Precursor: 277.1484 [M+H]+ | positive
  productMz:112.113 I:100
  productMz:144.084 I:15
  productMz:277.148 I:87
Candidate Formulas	C14H20N4S (+0.9 ppm), C13H22ClFN2O (+2.4 ppm), C14H17FN4O (+9.0 ppm), C16H18F2N2 (-9.7 ppm); 15 CHNOPSFCl formulas within 10 ppm
Formula	C14H20N4S
Smiles	C1CCC(CSc2nc(C)nc(C)c2C#N)CN1C
Name	2,4-dimethyl-6-{[(1-methylpiperidin-3-yl)methyl]sulfanyl}pyrimidine-5-carbonitrile
Instrument	Bruker timsTOF Pro 2
Collision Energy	20 eV
Ccs	165.9
